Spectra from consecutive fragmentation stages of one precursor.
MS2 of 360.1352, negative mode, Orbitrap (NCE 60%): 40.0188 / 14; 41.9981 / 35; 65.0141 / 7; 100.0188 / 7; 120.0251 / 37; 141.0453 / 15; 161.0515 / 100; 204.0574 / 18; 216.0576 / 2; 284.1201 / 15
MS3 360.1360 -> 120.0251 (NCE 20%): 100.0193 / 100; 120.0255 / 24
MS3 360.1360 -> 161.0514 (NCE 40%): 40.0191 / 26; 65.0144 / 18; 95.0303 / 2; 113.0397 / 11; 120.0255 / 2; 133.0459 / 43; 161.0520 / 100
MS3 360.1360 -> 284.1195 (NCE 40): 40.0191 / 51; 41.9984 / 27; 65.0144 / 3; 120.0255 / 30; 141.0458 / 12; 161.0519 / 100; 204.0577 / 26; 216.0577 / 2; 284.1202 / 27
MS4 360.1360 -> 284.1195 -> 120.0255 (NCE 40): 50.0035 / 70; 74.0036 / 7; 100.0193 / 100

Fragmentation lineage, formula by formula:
C18H19FN3O4- -(C9H13NO4)-> C9H6FN2-
C18H19FN3O4- -(C2H4O3)-> C16H15FN3O-
- Give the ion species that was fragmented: [M-H]-
- Composition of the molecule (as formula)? C18H20FN3O4
- Predicted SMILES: O(C)CC1(C(=O)O)CCN(C(=O)c2cc(-c3ccc(F)cc3)n[nH]2)CC1
